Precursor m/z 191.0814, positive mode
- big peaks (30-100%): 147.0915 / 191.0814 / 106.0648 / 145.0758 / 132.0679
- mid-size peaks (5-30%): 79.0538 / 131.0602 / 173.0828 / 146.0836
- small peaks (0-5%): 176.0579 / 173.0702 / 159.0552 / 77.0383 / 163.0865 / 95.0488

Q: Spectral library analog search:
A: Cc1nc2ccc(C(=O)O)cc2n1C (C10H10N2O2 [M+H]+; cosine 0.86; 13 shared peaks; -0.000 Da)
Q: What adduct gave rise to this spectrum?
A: [M+H]+
Q: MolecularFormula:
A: C10H10N2O2
Q: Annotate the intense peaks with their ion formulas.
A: 147.0915 C9H11N2+; 145.0758 C9H9N2+; 132.0679 C8H8N2+
Q: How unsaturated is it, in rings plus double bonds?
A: 7
Q: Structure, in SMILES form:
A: Cc1nc2cc(C(=O)O)ccc2n1C
Q: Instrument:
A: Orbitrap ID-X
Q: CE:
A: NCE 45
